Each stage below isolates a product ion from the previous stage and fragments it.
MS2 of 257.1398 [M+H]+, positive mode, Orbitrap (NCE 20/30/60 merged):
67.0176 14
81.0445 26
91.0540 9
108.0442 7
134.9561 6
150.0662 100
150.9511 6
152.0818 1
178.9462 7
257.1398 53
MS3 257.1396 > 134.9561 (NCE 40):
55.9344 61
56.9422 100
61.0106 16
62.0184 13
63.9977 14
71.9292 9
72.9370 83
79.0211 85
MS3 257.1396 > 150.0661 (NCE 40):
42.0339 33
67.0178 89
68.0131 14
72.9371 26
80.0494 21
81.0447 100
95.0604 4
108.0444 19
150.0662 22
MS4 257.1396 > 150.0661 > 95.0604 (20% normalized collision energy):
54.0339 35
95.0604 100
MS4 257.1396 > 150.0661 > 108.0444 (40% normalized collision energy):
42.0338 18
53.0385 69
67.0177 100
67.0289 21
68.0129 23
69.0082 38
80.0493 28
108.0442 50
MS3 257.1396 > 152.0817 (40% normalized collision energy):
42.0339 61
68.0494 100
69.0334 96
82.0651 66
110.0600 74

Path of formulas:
C14H17N4O+ -(C7H9N)-> C7H8N3O+ -(C2HNO)-> C5H7N2+
C14H17N4O+ -(C7H9N)-> C7H8N3O+ -(CH2N2)-> C6H6NO+
C14H17N4O+ -(C7H7N)-> C7H10N3O+
1. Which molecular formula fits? C14H16N4O
2. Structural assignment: Cc1nc(N)nc(C)c1C(=O)NCc1ccccc1
